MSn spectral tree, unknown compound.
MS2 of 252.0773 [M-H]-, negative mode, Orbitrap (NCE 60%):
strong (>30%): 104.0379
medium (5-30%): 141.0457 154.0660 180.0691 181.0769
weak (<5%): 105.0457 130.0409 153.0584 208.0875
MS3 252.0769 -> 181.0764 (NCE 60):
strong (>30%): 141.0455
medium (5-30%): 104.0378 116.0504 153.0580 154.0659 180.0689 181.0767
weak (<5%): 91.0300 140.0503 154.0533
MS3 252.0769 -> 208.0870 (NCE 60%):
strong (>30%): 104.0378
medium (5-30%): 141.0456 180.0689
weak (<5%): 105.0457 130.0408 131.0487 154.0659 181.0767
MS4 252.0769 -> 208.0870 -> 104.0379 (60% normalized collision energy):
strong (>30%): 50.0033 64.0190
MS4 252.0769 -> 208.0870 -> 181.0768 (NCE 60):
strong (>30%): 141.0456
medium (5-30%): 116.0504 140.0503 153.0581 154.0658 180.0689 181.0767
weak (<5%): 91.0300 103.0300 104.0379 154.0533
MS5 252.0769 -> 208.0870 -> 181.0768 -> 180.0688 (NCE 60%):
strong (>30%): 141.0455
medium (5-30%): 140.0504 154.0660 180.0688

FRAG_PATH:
C14H10N3O2- -(CO2)-> C13H10N3- -(CHN)-> C12H9N2- -(H)-> C12H8N2-
FORMULA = C14H11N3O2
SMILES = O=C(O)c1c[nH]cc1-c1cnn(-c2ccccc2)c1
NAME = 4-(1-phenyl-1H-pyrazol-4-yl)-1H-pyrrole-3-carboxylic acid
